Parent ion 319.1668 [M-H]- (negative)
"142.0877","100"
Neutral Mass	320.1736
Formula	C17H24N2O4
Smiles	CCOc1ccccc1CNC(=O)N1CCC(C)C(C(=O)O)C1
Instrument	Bruker timsTOF Pro 2
Collision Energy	40 eV
Ccs	175.9
